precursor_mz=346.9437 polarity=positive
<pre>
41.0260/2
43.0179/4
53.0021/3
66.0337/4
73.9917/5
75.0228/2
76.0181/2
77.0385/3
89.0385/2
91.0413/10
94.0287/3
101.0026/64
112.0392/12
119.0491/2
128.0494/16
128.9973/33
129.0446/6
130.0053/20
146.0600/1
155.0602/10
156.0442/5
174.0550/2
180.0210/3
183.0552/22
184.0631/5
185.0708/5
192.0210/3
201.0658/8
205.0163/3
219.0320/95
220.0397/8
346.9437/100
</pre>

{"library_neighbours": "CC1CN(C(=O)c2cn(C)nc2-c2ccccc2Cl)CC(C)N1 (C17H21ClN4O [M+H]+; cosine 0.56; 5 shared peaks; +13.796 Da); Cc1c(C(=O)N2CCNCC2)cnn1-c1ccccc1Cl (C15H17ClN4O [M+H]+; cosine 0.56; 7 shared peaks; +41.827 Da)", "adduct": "[M+H]+", "neutral_mass": "345.9370", "formula": "C11H8ClIN2O", "precursor_ion": "C11H9ClIN2O+", "fragments": "219.0320 C11H8ClN2O+, 183.0552 C11H7N2O+, 128.9973 C5H4ClNO+", "neutral_losses": "HI (hydrogen iodide) to 219.0320", "groups": "pyridine, aryl chloride", "name": "3-((2-chloropyridin-4-yl)oxy)-6-iodo-2-methylpyridine", "smiles": "O(c1ccnc(Cl)c1)c1ccc(I)nc1C", "instrument": "Orbitrap ID-X, MSn scans merged into one pseudo-MS2", "collision_energy": "NCE 20/40/45/60 merged"}
